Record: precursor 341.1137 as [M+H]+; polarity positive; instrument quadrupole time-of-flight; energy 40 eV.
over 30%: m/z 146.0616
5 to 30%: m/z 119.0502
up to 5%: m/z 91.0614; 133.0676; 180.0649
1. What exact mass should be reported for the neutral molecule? 340.1059
2. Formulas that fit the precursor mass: C8H20ClF3N6OS (+1.3 ppm), C12H22Cl2N4O3 (-1.4 ppm), C18H16N2O5 (+1.5 ppm), C17H21ClO5 (-3.9 ppm), C15H26ClFOS2 (-9.8 ppm); 88 CHNOPSFCl formulas within 10 ppm
3. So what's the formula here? C18H16N2O5
4. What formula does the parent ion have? C18H17N2O5+
5. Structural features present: carboxylic acid; amide; lactam; benzene ring
6. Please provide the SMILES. O=C(O)COc1cccc(NC(=O)CN2Cc3ccccc3C2=O)c1
7. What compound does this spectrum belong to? 2-{3-[2-(1-oxo-2,3-dihydro-1H-isoindol-2-yl)acetamido]phenoxy}acetic acid
